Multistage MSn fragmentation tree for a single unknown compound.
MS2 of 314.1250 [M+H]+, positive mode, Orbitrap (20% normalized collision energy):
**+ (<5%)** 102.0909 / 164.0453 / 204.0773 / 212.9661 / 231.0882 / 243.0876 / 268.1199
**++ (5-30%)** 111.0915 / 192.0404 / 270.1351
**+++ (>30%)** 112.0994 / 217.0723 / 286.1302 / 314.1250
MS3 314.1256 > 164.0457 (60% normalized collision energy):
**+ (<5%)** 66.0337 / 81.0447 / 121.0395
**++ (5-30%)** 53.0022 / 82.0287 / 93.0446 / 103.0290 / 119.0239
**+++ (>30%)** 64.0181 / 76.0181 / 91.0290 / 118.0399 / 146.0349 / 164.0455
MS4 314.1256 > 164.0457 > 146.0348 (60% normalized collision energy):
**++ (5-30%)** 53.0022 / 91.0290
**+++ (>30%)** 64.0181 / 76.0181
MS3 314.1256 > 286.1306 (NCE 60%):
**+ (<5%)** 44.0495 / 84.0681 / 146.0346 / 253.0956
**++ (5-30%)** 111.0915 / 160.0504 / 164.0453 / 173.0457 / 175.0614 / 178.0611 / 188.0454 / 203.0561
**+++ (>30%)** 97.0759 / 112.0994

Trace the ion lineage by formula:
C15H16N5O3+ -(CO)-> C14H16N5O2+
formula	C15H15N5O3
smiles	O=C(c1cc2c(=O)nc[nH]c2cn1)N1CCN(C2CC2)C(=O)C1
name	1-cyclopropyl-4-{4-oxo-3H,4H-pyrido[3,4-d]pyrimidine-6-carbonyl}piperazin-2-one
